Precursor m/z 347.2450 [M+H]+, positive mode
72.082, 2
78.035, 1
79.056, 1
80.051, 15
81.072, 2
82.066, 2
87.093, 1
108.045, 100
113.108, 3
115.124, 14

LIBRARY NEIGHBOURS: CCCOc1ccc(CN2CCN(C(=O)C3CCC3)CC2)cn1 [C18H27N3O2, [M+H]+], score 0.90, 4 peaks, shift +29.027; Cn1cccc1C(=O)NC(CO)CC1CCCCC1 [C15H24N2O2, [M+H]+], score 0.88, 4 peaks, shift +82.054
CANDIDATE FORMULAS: C17H35N2O3P (-2.3 ppm), C19H30N4O2 (+2.4 ppm), C12H27FN10O (+6.9 ppm), C17H29F3N4 (+9.5 ppm); 16 CHNOPSFCl formulas within 10 ppm
FORMULA: C19H30N4O2
FRAGMENTS: 115.124 C6H15N2+; 108.045 C6H6NO+; 80.051 C5H6N+
SMILES: CCN1CCN(C(=O)CC2CCN(C(=O)c3cccn3C)CC2)CC1
INSTRUMENT: Bruker timsTOF Pro 2
COLLISION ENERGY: 60 eV
CCS: 177.2
